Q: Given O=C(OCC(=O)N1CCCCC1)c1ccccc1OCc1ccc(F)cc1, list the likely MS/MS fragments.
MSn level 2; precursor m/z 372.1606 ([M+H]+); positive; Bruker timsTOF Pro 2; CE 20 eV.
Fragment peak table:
strong (>30%): 109.045 [C7H6F+] 229.067 [C14H10FO2+]
medium (5-30%): 144.102 [C7H14NO2+]
weak (<5%): 372.161 [C21H23FNO4+]
CCS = 181.1
